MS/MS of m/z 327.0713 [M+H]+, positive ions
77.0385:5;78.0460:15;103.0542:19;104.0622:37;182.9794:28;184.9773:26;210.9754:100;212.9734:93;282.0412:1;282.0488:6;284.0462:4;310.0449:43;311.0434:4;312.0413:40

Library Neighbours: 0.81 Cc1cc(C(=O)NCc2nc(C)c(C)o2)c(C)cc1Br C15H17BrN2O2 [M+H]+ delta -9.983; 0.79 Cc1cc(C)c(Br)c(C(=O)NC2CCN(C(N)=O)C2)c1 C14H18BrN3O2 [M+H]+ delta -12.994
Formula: C14H19BrN2O2
Precursor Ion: C14H20BrN2O2+
Neutral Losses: H3N (ammonia) to 310.0449
Diagnostic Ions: 77.0385 = phenyl
Groups: amide; benzene ring; aryl bromide
Smiles: Cc1cc(C(=O)NCC(C)(C)C(N)=O)c(C)cc1Br
Instrument: Bruker timsTOF Pro 2
Collision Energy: stepped 20/40/60 eV
Ccs: 169.9
